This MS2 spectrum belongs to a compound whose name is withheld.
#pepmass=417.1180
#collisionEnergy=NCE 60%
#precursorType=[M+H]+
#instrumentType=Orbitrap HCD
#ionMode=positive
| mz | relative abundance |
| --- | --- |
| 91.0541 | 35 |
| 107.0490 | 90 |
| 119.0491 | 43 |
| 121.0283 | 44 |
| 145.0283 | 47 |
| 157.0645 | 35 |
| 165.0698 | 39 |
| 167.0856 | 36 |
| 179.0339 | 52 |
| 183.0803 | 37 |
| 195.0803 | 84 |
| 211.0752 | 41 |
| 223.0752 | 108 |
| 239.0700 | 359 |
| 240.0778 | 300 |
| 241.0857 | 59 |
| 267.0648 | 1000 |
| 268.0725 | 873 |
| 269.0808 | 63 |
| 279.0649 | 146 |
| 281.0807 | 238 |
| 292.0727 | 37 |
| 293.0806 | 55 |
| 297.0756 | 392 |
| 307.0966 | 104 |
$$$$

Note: [M+H]+ assumed; M = 417.1180 - 1.0073 = 416.1107 Da.
Even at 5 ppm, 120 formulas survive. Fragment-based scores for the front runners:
C21H20O9 0.0 ppm, 100%
C15H13FN10O4 +0.5 ppm, 100%
C16H17N8O4P -0.8 ppm, 100%
C14H20N6O7S -1.7 ppm, 98%
C10H16F4N10O2S -1.8 ppm, 97%
Tied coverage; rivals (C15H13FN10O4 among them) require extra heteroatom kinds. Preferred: C21H20O9, 0.0 ppm, RDBE 12.
With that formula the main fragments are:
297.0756 C17H13O5+, loss of C4H8O4
281.0807 C17H13O4+, loss of C4H8O5
279.0649 C17H11O4+, loss of C4H10O5
268.0725 C16H12O4+, loss of C5H9O5
267.0648 C16H11O4+, loss of C5H10O5
240.0778 C15H12O3+, loss of C6H9O6
239.0700 C15H11O3+, loss of C6H10O6
These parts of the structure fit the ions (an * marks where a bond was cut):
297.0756 *C(O)C(*)c1c(O)ccc2c(=O)c(-c3ccc(O)cc3)coc12
268.0725 *C(*)c1c(O)ccc2c(=O)c(-c3ccc(O)cc3)coc12
267.0648 *C(*)c1c(O)ccc2c(=O)c(-c3ccc(O)cc3)coc12
Biosynthetic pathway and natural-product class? Shikimates and Phenylpropanoids > Isoflavonoids
Identification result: Puerarin (C21H20O9) with SMILES O=c1c(-c2ccc(O)cc2)coc2c(C3OC(CO)C(O)C(O)C3O)c(O)ccc12.
